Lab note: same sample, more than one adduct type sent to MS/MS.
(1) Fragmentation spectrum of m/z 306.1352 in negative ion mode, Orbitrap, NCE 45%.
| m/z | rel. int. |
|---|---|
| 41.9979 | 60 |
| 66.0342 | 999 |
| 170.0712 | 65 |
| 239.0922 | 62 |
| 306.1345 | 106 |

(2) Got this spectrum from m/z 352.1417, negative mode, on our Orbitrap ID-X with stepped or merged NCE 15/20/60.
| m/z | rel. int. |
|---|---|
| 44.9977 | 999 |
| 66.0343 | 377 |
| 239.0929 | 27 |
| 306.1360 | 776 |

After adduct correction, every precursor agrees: 307.1425 from 306.1352 as [M-H]-; 307.1435 from 352.1417 as [M+HCOO]-.
Assigned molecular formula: C17H17N5O. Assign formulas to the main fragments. from the [M-H]- precursor, 239.0922 C13H11N4O-; 170.0712 C10H8N3-; 66.0342 C4H4N-; 41.9979 CNO-. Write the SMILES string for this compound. O=C(NCCn1cccc1)c1cccc(Nc2ncccn2)c1.
